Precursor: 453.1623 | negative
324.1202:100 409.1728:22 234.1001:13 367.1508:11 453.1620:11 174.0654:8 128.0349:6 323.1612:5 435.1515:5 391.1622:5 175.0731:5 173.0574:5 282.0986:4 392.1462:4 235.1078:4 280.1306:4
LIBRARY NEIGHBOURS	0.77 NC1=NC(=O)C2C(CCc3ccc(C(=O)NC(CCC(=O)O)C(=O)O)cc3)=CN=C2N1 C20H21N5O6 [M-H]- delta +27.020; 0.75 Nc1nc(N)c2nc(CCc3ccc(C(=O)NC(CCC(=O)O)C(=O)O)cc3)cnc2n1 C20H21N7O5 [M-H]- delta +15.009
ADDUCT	[M-H]-
FORMULA	C20H22N8O5
CLASS	Carboxylic acids and derivatives / Amino acids, peptides, and analogues
GROUPS	carboxylic acid; amide; aniline nitrogen; benzene ring; pyrimidine
NAME	methotrexate
SMILES	c1(N(C)Cc2cnc3nc(N)nc(N)c3n2)ccc(C(=O)NC(CCC(=O)O)C(=O)O)cc1
INSTRUMENT	Orbitrap ID-X
COLLISION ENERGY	NCE 30%
